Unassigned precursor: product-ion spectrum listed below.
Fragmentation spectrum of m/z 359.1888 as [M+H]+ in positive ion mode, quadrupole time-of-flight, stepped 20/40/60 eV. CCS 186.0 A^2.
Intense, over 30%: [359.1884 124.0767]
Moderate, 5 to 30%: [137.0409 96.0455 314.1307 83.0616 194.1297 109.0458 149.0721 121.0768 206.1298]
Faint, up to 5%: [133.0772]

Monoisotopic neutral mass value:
358.1805
State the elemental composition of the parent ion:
C19H24FN4O2+
Dominant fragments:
314.1307 C17H17FN3O2+, 137.0409 C8H6FO+, 109.0458 C7H6F+, 83.0616 C4H7N2+
Peak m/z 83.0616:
C4H7N2+
Neutral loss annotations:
C2H7N (dimethylamine or ethylamine) to 314.1307
Any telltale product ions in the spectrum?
109.0458 = fluorobenzyl
Assigned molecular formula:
C19H23FN4O2
Determine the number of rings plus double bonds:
10
Which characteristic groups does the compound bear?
amide; lactam; benzene ring; imidazole; aryl fluoride
Elucidated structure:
CCN1C(=O)CC(CNC(=O)c2cc(F)ccc2C)C1c1nccn1C
Identify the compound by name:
N-{[(2R,3S)-1-ethyl-2-(1-methyl-1H-imidazol-2-yl)-5-oxopyrrolidin-3-yl]methyl}-5-fluoro-2-methylbenzamide
